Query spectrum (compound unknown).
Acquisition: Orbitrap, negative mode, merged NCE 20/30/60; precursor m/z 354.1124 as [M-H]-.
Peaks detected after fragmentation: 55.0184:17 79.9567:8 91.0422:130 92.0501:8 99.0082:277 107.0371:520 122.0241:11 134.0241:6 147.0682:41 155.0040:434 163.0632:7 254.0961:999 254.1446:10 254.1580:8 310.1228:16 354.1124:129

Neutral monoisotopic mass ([M-H]-): 354.1124 + 1.0073 = 355.1197 Da
Only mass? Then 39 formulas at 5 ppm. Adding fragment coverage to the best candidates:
C13H23F2N3O2S2 -0.8 ppm, 99%
C15H21N3O5S -1.5 ppm, 99%
C12H22FN3O6S -4.7 ppm, 99%
Parsimony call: C15H21N3O5S (-1.5 ppm, RDBE 7) beats C13H23F2N3O2S2, which covers the fragments equally but needs more heteroatom kinds.
Here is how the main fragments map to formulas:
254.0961 C11H16N3O2S-, loss of C4H4O3
155.0040 C6H5NO2S-, loss of C9H15N2O3
147.0682 C9H9NO-, loss of C6H11N2O4S
99.0082 C4H3O3-, loss of C11H17N3O2S
91.0422 C6H5N-, loss of C9H15N2O5S
Pieces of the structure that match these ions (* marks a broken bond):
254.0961 *Nc1ccc(S(=O)(=O)N2CCN(C)CC2)cc1
155.0040 *Nc1ccc(S(*)(=O)=O)cc1
147.0682 *CCC(=O)Nc1ccc(*)cc1
99.0082 *C(=O)CCC(=O)O
In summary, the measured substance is CN1CCN(S(=O)(=O)c2ccc(NC(=O)CCC(=O)O)cc2)CC1, of composition C15H21N3O5S.
